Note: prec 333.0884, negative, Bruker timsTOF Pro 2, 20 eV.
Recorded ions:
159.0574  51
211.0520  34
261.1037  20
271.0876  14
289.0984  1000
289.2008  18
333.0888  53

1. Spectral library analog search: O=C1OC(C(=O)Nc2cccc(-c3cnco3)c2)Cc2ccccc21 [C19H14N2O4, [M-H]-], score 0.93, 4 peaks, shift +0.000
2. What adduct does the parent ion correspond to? [M-H]-
3. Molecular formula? C19H14N2O4
4. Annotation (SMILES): c1coc(-c2cccc(NC(=O)C3Cc4ccccc4C(=O)O3)c2)n1
